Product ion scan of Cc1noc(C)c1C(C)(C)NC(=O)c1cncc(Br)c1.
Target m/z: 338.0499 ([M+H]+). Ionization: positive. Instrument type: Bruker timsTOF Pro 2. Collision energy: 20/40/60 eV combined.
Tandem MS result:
strong (>30%): 200.966 [C6H6BrN2O+] 138.092 [C8H12NO+] 338.050 [C14H17BrN3O2+] 96.081 [C6H10N+]
medium (5-30%): 155.945 [C5H3BrN+] 183.940 [C6H3BrNO+] 157.960 [C5H5BrN+]
CCS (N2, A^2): 175.0
